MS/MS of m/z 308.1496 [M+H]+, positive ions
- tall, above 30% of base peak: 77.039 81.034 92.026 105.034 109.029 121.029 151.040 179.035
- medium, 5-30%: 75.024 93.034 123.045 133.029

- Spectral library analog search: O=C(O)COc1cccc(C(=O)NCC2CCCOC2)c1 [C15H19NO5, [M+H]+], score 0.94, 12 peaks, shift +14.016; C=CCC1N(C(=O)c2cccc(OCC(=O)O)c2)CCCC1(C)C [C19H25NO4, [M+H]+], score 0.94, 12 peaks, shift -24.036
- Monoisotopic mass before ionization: 307.1420
- What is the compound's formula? C16H21NO5
- Which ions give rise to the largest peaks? 179.035 C9H7O4+, 151.040 C8H7O3+, 109.029 C6H5O2+
- What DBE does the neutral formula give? 7
- Assigned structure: CC1(C)OCCC1CNC(=O)c1cccc(OCC(=O)O)c1
- Instrument: Bruker timsTOF Pro 2
- CE: 60 eV
- Collision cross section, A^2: 173.7
